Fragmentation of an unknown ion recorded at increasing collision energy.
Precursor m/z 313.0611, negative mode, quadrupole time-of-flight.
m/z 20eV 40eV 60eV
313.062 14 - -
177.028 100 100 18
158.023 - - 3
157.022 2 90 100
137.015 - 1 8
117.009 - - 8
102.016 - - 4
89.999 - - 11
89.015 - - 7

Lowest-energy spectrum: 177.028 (C6H4F3N2O-) on top. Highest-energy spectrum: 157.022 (C6H3F2N2O-) on top.
Precursor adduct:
[M-H]-
What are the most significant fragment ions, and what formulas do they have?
177.028 C6H4F3N2O-, 157.022 C6H3F2N2O-, 89.999 C5NO-
From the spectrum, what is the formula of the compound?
C14H10F4N2O2
Resolved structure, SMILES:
O=C(Cc1ccc(F)cc1)Nc1cc(C(F)(F)F)c[nH]c1=O
